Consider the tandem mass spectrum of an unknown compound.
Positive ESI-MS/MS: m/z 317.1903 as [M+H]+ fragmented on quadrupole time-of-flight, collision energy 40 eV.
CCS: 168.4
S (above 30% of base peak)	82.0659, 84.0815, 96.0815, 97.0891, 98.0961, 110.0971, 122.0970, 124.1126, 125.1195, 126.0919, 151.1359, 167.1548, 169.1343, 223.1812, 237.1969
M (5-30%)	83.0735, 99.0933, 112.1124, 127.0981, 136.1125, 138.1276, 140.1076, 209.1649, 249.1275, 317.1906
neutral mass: 316.1821
precursor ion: C15H29N2O3S+
fragments: 167.1548 C10H19N2+, 151.1359 C10H17N+, 125.1195 C8H15N+, 124.1126 C8H14N+, 110.0971 C7H12N+
formula: C15H28N2O3S
rdbe: 3
groups: amide, tertiary amine
smiles: CC(C)(C(=O)N1CCCN(C2CCCC2)CC1)S(C)(=O)=O
name: 1-(4-cyclopentyl-1,4-diazepan-1-yl)-2-methanesulfonyl-2-methylpropan-1-one
